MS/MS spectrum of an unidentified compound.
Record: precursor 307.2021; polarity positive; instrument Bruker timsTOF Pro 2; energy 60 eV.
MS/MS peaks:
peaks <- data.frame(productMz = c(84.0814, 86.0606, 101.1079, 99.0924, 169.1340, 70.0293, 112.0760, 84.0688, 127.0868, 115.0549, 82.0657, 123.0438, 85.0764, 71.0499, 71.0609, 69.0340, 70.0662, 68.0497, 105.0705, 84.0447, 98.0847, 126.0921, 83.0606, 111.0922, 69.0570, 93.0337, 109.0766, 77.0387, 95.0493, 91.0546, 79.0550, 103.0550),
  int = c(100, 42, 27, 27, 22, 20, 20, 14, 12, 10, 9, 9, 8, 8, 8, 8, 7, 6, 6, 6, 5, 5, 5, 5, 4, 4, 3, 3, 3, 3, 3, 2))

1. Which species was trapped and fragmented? [M+H]+
2. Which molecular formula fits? C17H26N2O3
3. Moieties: amide; secondary amine; benzene ring; piperazine
4. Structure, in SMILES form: CCOc1ccccc1OCCCC(=O)N1CCNCC1C
